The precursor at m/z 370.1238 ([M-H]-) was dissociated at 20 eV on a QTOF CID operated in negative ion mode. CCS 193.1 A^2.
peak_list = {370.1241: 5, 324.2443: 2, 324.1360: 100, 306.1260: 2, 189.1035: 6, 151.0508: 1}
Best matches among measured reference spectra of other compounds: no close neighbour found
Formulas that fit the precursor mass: C19H21N3O3S (+1.9 ppm), C16H20ClF2N5O (-3.7 ppm), C13H26NO9P (-9.3 ppm), C11H22FN5O6S (+9.7 ppm); 95 CHNOPSFCl formulas within 10 ppm
Molecular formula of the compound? C19H21N3O3S
Which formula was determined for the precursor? C19H20N3O3S-
Library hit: N-(3,4-dimethylphenyl)-3-(6-methyl-2-oxo-1,2-dihydropyridine-3-carbonyl)-1,3-thiazolidine-4-carboxamide
Predicted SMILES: Cc1ccc(C(=O)N2CSCC2C(=O)Nc2ccc(C)c(C)c2)c(=O)[nH]1
